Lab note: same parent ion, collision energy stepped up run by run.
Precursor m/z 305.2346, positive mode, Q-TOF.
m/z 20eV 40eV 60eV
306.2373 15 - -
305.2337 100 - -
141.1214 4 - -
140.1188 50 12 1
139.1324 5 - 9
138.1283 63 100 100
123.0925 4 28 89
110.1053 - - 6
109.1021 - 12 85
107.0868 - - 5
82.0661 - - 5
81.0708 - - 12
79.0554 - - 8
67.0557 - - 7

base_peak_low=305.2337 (C17H29N4O+); base_peak_high=138.1283 (C9H16N+)
Adduct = [M+H]+
Fragments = 140.1188 C7H14N3+; 138.1283 C9H16N+; 123.0925 C7H11N2+; 109.1021 C8H13+; 81.0708 C6H9+
Formula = C17H28N4O
Smiles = C1CC2CCCCC2C(C(=O)NCCc2cc(C)n(C)n2)N1
